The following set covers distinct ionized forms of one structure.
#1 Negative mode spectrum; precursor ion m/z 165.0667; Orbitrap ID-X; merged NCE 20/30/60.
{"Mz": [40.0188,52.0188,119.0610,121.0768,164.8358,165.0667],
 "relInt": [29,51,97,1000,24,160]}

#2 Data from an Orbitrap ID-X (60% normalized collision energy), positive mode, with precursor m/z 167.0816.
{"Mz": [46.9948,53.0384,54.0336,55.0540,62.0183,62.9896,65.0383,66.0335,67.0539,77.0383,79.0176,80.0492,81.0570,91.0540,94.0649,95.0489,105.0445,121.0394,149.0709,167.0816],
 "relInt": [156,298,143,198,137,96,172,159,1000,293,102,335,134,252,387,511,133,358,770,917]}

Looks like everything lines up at 166.0740 from 165.0667 as [M-H]-; 166.0743 from 167.0816 as [M+H]+ neutral.
MolecularFormula:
C8H10N2O2
Annotate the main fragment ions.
from the [M-H]- precursor, 121.0768 C7H9N2-; 119.0610 C7H7N2-
Suggested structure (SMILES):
O=C(O)c1n[nH]c2c1CCCC2
